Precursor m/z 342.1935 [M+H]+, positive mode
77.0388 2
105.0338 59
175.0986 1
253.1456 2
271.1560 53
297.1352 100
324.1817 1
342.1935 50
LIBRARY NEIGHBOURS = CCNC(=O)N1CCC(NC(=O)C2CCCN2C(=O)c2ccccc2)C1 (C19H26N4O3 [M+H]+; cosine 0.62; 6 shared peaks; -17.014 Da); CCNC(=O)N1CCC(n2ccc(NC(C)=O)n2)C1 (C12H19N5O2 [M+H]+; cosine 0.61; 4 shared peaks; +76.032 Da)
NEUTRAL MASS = 341.1852
FORMULA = C18H23N5O2
PRECURSOR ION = C18H24N5O2+
DIAGNOSTIC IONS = 105.0338 = benzoyl
SMILES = c1cccc(C(=O)Nc2c[nH]nc2C2CCCN(C(=O)NCC)C2)c1
INSTRUMENT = Bruker timsTOF Pro 2
COLLISION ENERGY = 20 eV
CCS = 182.9
